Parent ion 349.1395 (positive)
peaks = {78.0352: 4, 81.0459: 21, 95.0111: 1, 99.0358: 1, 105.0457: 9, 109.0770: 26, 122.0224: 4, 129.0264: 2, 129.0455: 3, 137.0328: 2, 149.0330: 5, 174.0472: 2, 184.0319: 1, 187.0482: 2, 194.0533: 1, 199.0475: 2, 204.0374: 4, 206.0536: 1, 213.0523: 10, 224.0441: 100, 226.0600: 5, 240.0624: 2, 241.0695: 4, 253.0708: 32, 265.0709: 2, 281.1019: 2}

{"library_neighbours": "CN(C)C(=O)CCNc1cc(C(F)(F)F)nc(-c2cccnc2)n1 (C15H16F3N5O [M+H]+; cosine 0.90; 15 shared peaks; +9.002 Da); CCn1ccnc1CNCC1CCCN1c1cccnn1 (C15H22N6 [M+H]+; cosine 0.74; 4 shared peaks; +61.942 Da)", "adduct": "[M+H]+", "candidate_formulas": "C13H16F4N6O (+0.1 ppm), C10H26ClN4O5P (-2.0 ppm), C16H15F3N6 (+3.4 ppm), C14H27ClF2O3S (-4.4 ppm), C9H23Cl2FN8O (-9.7 ppm); 84 CHNOPSFCl formulas within 10 ppm", "formula": "C16H15F3N6", "smiles": "FC(F)(F)c1cc(NCCCn2cccn2)nc(-c2cccnc2)n1", "instrument": "Bruker timsTOF Pro 2", "collision_energy": "60 eV", "ccs": "181.4"}
